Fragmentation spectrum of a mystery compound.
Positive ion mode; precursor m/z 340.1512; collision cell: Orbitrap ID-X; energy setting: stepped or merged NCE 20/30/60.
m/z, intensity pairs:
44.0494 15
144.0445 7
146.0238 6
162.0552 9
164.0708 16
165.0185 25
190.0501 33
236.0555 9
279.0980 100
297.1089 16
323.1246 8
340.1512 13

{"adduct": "[M+H]+", "neutral_mass": "339.1430", "precursor_ion": "C15H22N3O6+", "fragments": "279.0980 C13H15N2O5+; 190.0501 C10H8NO3+; 164.0708 C9H10NO2+; 162.0552 C9H8NO2+; 44.0494 C2H6N+", "formula": "C15H21N3O6", "rdbe": "7", "class": "Benzoic acids and derivatives", "groups": "amide, alcohol, benzene ring", "smiles": "O=C(NCCO)c1cc(C(=O)NCCO)cc(C(=O)NCCO)c1", "name": "LM 22A4"}
